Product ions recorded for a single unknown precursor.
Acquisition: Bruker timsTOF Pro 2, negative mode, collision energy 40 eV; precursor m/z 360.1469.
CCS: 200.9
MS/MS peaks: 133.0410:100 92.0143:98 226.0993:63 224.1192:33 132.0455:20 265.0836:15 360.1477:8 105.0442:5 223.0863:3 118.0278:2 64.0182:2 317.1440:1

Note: [M-H]- assumed; M = 360.1469 + 1.0073 = 361.1542 Da.
A 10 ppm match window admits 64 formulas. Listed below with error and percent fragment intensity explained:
C20H19N5O2 +0.8 ppm, 100%
C17H20FN5O3 -2.3 ppm, 100%
C12H23N7O4S +2.6 ppm, 100%
Tied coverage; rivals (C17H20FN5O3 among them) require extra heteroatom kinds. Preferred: C20H19N5O2, +0.8 ppm, RDBE 14.
Main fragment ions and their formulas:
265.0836 C15H11N3O2-, loss of C5H7N2
226.0993 C13H12N3O-, loss of C7H6N2O
224.1192 C14H14N3-, loss of C6H4N2O2
133.0410 C7H5N2O-, loss of C13H13N3O
132.0455 C8H6NO-, loss of C12H12N4O
105.0442 C6H5N2-, loss of C14H13N3O2
Formula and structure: C20H19N5O2; Cc1ncn(Cc2cccc(NC(=O)c3cc(-c4ccco4)[nH]n3)c2)c1C
